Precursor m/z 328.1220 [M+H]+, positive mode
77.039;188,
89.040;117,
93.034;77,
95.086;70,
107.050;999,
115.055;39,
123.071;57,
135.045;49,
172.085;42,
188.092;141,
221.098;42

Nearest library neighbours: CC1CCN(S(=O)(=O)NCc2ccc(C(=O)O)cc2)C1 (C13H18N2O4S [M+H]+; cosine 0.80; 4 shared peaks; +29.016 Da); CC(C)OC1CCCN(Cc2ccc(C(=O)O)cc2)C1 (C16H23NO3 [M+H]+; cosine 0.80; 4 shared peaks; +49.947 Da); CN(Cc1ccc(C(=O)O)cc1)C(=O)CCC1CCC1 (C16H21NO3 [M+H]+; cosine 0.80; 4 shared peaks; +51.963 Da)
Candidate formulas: C15H21NO5S (+2.1 ppm), C15H18FNO6 (+8.9 ppm), C19H21NS2 (+9.7 ppm); 49 CHNOPSFCl formulas within 10 ppm
Which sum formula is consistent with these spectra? C15H21NO5S
What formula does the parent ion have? C15H22NO5S+
Which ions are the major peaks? 107.050 C7H7O+, 89.040 C7H5+, 77.039 C6H5+
Top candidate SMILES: O=C(O)c1ccc(CNS(=O)(=O)CCC2CCOCC2)cc1
Instrument: Bruker timsTOF Pro 2
Which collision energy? 60 eV
Collision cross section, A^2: 176.9
